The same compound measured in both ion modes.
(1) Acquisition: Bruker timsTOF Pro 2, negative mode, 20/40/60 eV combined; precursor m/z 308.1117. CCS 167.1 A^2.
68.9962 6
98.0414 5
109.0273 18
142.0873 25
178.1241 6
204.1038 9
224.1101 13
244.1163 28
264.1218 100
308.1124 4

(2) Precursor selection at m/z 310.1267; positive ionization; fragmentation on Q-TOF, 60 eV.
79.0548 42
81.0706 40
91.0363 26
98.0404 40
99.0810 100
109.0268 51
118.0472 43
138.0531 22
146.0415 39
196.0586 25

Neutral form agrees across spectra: 309.1190 from 308.1117 as [M-H]-; 309.1194 from 310.1267 as [M+H]+.
{"formula": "C13H18F3NO4", "fragments": "from the [M-H]- precursor, 264.1218 C12H17F3NO2-, 178.1241 C11H16NO-, 142.0873 C7H12NO2-, 109.0273 C4H4F3-, 68.9962 CF3-", "smiles": "CC1(C(=O)N2CCC(C(=O)O)(C(F)(F)F)C2)CCCOC1", "name": "1-(3-methyloxane-3-carbonyl)-3-(trifluoromethyl)pyrrolidine-3-carboxylic acid"}
